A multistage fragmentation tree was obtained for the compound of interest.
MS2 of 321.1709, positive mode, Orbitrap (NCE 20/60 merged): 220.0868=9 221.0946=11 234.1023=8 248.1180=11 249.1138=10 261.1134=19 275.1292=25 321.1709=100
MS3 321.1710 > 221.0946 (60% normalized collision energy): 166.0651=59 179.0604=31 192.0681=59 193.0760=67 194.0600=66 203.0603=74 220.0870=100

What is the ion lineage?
C19H21N4O+ -(C5H10NO)-> C14H11N3+
ADDUCT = [M+H]+
FORMULA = C19H20N4O
SMILES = CNc1ccc(-c2nc(N3CCOCC3)cc3ccccc23)cn1
NAME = N-methyl-5-[3-(morpholin-4-yl)isoquinolin-1-yl]pyridin-2-amine
